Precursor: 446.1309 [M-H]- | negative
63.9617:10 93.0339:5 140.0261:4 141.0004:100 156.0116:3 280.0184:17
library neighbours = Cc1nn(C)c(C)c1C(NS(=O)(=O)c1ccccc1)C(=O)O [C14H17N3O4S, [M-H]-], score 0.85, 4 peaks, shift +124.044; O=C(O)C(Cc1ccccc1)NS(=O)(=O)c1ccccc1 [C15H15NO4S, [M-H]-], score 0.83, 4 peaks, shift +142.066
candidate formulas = C15H25F3N3O7P (-0.1 ppm), C22H26ClN3O3S (-0.4 ppm), C14H25Cl2F6N5 (-2.1 ppm), C22H29Cl2F2NS (+3.6 ppm); 120 CHNOPSFCl formulas within 5 ppm
formula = C22H26ClN3O3S
smiles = Cc1cc(Cl)ccc1N(CC(=O)NN=C1CCCCCC1)S(=O)(=O)c1ccccc1
instrument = Orbitrap ID-X
collision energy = NCE 60%
